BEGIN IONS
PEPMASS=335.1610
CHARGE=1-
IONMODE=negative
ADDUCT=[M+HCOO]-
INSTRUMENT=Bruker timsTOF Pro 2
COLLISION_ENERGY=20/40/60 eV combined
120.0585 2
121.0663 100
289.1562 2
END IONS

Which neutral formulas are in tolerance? C16H22N2O3 (-0.8 ppm), C11H22F4N2O2 (+3.6 ppm), C9H19FN8O2 (+4.5 ppm), C13H23FN2O4 (-4.8 ppm), C16H25ClF2 (+5.2 ppm); 14 CHNOPSFCl formulas within 10 ppm
Deduce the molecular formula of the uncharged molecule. C16H22N2O3
Give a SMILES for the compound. Cc1cc(C)cc(OCCNC(=O)C2CC(=O)N(C)C2)c1
